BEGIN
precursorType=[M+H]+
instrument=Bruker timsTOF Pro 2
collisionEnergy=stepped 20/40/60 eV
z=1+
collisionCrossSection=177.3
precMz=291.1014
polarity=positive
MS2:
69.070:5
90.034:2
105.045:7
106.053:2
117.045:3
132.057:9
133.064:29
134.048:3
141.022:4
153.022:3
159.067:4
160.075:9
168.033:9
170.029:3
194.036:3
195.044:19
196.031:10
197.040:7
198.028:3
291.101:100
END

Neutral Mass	290.0934
Fragments	195.044 C8H8ClN4+, 194.036 C10H9ClNO+, 160.075 C10H10NO+, 159.067 C8H7N4+, 69.070 C5H9+
Formula	C14H15ClN4O
Smiles	n1cnn(-c2ccc(NC(=O)C3CCCC3)cc2Cl)c1
